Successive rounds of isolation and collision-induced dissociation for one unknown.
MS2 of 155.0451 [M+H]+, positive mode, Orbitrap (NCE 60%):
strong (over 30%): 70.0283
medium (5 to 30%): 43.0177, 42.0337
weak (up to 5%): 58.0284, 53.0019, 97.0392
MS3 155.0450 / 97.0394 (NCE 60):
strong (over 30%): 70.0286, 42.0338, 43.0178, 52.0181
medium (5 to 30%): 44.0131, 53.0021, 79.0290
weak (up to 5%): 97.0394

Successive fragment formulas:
C6H7N2O3+, minus C2H2O2 gives C4H5N2O+
1. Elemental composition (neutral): C6H6N2O3
2. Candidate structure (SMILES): O=C(O)Cn1cnccc1=O
